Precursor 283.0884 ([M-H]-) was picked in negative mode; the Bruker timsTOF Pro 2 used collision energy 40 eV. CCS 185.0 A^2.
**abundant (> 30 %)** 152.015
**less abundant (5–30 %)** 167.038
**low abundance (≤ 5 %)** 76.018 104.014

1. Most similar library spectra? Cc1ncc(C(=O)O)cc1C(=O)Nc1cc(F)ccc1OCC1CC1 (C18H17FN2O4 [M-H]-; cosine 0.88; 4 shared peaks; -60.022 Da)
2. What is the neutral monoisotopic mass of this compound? 284.0961
3. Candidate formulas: C16H13FN2O2 (-1.5 ppm), C11H22ClO4P (+4.4 ppm), C11H16N4O3S (+4.8 ppm), C14H18FO3P (-7.3 ppm); 32 CHNOPSFCl formulas within 10 ppm
4. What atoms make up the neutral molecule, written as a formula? C16H13FN2O2
5. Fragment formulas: 167.038 C8H6FNO2-; 152.015 C7H3FNO2-
6. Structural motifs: amide; nitrile; benzene ring; aryl fluoride
7. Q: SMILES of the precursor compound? CC(=O)Nc1ccc(OCc2cccc(C#N)c2)c(F)c1
